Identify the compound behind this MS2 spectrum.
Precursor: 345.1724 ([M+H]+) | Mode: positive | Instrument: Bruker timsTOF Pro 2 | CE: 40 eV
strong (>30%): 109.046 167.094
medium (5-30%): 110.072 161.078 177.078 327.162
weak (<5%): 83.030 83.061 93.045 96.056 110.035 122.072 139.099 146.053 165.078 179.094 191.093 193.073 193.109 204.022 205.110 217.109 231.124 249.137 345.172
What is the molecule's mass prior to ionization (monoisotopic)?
344.1649
Marker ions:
109.046 = fluorobenzyl
Top-ranked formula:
C18H21FN4O2
Molecular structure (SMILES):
CC(CCc1ccc(F)cc1)C(=O)Nc1cc2n(n1)CCN(C)C2=O
